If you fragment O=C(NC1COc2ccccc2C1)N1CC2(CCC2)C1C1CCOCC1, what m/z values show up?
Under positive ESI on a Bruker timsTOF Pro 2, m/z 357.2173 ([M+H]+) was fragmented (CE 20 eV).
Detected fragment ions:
105.070[6],119.086[6],121.102[25],133.065[42],147.117[14],150.092[96],164.144[6],165.128[13],182.154[100],193.098[22],205.098[36],357.218[19]
Collision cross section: 188.0
